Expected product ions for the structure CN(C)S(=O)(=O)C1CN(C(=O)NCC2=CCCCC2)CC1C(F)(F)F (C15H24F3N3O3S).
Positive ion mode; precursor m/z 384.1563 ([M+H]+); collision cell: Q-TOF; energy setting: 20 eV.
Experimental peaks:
Dominant [30-100%] | 247.0729	384.1569 [C15H25F3N3O3S+]
Intermediate [5-30%] | 202.0151 [C5H7F3NO2S+]	273.0527 [C8H12F3N2O3S+]	290.0790 [C8H15F3N3O3S+]
Minor [0-5%] | 209.0902 [C8H12F3N2O+]	302.0793 [C9H15F3N3O3S+]	339.0992 [C13H18F3N2O3S+]
Ion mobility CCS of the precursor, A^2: 182.2
